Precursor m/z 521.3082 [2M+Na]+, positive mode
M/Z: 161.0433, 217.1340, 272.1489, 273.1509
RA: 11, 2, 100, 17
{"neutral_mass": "249.1590", "formula": "C12H19N5O", "precursor_ion": "C24H38N10NaO2+", "fragments": "272.1489 C12H19N5NaO+, 161.0433 C5H6N4NaO+", "rdbe": "6", "smiles": "CCn1cc(NC(=O)N2CC3(CCCC3)C2)nn1", "instrument": "Bruker timsTOF Pro 2", "collision_energy": "stepped 20/40/60 eV", "ccs": "246.4"}
